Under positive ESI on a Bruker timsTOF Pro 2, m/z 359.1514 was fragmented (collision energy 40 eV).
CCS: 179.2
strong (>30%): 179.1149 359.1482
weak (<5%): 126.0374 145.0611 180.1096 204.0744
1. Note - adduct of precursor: [M+Na]+
2. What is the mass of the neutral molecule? 336.1620
3. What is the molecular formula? C16H24N4O2S
4. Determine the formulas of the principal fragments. 179.1149 C8H16N2NaO+
5. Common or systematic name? 3-[(1-acetylpyrrolidin-3-yl)methyl]-1-[(4-cyclopropyl-1,3-thiazol-2-yl)methyl]-3-methylurea
6. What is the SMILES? CC(=O)N1CCC(CN(C)C(=O)NCc2nc(C3CC3)cs2)C1
